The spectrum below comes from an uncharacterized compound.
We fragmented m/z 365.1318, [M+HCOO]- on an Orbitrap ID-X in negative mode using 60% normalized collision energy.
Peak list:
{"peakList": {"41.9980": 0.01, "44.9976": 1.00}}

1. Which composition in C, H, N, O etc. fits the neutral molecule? C17H18F2N2O2
2. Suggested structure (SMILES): COC(CNC(=O)NCc1ccc(F)cc1)c1cccc(F)c1
